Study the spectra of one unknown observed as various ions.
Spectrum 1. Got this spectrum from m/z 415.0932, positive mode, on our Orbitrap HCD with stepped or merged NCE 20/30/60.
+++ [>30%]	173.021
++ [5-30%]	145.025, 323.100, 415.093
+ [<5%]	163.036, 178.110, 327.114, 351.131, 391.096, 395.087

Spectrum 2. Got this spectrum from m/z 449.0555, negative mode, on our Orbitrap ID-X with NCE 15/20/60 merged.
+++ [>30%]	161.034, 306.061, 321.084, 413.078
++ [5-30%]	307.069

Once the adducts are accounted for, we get 414.0859 from 415.0932 as [M+H]+; 414.0861 from 449.0555 as [M+Cl]-.
1. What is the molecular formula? C18H17F3N2O4S
2. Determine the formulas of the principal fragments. from the [M+Cl]- precursor, 413.078 C18H16F3N2O4S-
3. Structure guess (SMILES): COc1ccc(N2CCCS2(=O)=O)cc1NC(=O)c1cccc(C(F)(F)F)c1
